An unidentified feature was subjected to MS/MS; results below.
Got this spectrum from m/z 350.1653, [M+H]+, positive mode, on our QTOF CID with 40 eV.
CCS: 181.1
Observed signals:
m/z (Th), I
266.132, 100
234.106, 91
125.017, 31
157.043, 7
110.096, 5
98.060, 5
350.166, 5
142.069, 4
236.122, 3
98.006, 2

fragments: 266.132 C13H20N3OS+; 234.106 C12H16N3S+; 125.017 C5H5N2S+; 98.060 C5H8NO+
formula: C16H23N5O2S
smiles: C1C(OC)CC(c2nc(C)no2)N1c1nc(C2CCCCC2)ns1
